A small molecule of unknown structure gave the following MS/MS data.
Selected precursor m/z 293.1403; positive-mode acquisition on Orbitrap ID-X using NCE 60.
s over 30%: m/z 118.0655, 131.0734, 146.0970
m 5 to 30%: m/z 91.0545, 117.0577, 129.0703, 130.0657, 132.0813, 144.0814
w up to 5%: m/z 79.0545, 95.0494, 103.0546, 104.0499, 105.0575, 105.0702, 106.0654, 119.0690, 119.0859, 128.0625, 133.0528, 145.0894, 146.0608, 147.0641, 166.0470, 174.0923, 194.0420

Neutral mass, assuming [M+H]+: 293.1403 - 1.0073 = 292.1330 Da.
Considering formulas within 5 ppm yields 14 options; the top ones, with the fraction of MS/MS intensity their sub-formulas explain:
C14H17FN4O2 -1.8 ppm, 99%
C17H16N4O +2.1 ppm, 98%
C15H21N2O2P -3.6 ppm, 98%
C16H21ClN2O -4.2 ppm, 98%
Equal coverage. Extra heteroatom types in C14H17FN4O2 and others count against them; C17H16N4O stands (+2.1 ppm, RDBE 12).
The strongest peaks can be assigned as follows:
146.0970 C10H12N+, loss of C7H5N3O
144.0814 C10H10N+, loss of C7H7N3O
131.0734 C9H9N+, loss of C8H8N3O
130.0657 C9H8N+, loss of C8H9N3O
118.0655 C8H8N+, loss of C9H9N3O
117.0577 C8H7N+, loss of C9H10N3O
91.0545 C7H7+, loss of C10H10N4O; benzyl/tropylium
Bond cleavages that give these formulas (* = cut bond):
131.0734 *N1c2ccccc2CC1C
130.0657 *N1c2ccccc2CC1C
118.0655 *C1Cc2ccccc2N1*
117.0577 *C1Cc2ccccc2N1*
It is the C17H16N4O compound drawn as CC1Cc2ccccc2N1C(=O)Cn1nnc2ccccc21.
